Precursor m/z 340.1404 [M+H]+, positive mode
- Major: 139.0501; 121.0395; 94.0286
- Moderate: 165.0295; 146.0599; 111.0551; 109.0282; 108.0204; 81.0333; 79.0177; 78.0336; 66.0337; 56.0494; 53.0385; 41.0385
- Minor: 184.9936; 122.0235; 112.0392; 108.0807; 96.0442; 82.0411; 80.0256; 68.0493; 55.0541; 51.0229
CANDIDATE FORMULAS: C17H17N5O3 (0.0 ppm), C9H18F5N5O3 (+0.4 ppm), C9H19ClFN9O2 (-0.9 ppm), C14H21ClF3N3O (+1.8 ppm); 24 CHNOPSFCl formulas within 5 ppm
FORMULA: C17H17N5O3
PRECURSOR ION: C17H18N5O3+
GROUPS: amide; urea; benzene ring; furan; pyrazole
SMILES: Cc1ccc(NC(=O)NNC(=O)c2ccc(Cn3cccn3)o2)cc1
INSTRUMENT: Orbitrap ID-X
COLLISION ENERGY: NCE 60
